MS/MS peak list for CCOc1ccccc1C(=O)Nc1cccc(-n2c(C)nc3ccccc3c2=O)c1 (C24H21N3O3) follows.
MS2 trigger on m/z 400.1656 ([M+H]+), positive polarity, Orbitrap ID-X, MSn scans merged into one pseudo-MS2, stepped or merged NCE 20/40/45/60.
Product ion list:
90.0337   8 <C6H4N+> | 121.0647   9 <C8H9O+> | 149.0596   6 <C9H9O2+> | 159.0552   16 <C9H7N2O+> | 234.0789   7 <C15H10N2O+> | 250.0975   25 <C15H12N3O+> | 251.1053   18 | 252.1131   9 <C15H14N3O+>
278.0926   36 <C16H12N3O2+> | 370.1183   9 <C22H16N3O3+> | 371.1263   12 <C22H17N3O3+> | 400.1653   100 <C24H22N3O3+>
